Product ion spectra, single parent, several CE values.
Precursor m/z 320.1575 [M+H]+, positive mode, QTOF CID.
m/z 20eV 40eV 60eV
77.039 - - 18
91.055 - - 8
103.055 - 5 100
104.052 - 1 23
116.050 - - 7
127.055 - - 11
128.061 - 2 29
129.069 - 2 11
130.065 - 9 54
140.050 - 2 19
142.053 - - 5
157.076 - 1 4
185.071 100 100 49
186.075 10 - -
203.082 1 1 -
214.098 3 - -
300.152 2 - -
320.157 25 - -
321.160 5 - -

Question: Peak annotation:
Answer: 185.071 C11H9N2O+, 140.050 C10H6N+, 77.039 C6H5+
Question: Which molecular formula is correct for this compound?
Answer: C17H19F2N3O
Question: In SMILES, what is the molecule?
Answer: [nH]1nc(-c2ccccc2)c(C)c1C(=O)N1CCC(F)(F)C(C)C1
